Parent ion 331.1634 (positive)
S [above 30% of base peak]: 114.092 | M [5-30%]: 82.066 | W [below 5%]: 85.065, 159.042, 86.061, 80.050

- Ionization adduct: [M+H]+
- Predicted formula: C16H21F3N2O2
- Determine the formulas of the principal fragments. 159.042 C8H6F3+, 114.092 C6H12NO+, 85.065 C5H9O+, 82.066 C5H8N+
- Output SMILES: COCC1(C(=O)N(C)Cc2ccccc2C(F)(F)F)CCCN1
- Which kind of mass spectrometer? Bruker timsTOF Pro 2
- Which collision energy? 40 eV
- Collision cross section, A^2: 170.6
